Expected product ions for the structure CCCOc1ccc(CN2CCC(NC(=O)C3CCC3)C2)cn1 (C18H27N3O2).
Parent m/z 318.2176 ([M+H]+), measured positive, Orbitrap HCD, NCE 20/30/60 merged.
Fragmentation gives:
      m/z intensità assegnazione
  53.0383        43     C4H5+
  80.0490        96    C5H6N+
 108.0440       999   C6H6NO+
 150.0913       477  C9H12NO+
 318.2177       249 C18H28N3O2+
